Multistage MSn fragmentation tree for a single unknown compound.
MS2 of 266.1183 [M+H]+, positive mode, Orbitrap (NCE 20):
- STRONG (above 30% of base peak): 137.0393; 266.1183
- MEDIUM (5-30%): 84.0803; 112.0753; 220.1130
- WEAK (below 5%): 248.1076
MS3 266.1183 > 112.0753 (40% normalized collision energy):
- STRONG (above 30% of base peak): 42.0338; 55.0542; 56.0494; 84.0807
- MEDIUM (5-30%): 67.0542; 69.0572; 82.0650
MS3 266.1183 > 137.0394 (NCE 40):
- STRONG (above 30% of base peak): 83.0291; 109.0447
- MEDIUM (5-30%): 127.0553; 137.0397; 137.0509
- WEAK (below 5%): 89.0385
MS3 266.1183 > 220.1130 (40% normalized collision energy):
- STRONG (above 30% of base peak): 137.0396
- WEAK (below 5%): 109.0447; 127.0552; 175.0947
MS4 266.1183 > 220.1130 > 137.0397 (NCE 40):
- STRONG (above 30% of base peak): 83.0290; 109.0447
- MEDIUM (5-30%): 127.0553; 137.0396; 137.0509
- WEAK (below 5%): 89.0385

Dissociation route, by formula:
C14H17FNO3+ -(C8H7FO2)-> C6H10NO+
C14H17FNO3+ -(C6H11NO2)-> C8H6FO+
C14H17FNO3+ -(CH2O2)-> C13H15FNO+ -(C5H9N)-> C8H6FO+
1. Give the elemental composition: C14H16FNO3
2. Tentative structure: Cc1ccc(C(=O)N2CCC(C)(C(=O)O)C2)cc1F
3. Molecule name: 1-(3-fluoro-4-methylbenzoyl)-3-methylpyrrolidine-3-carboxylic acid
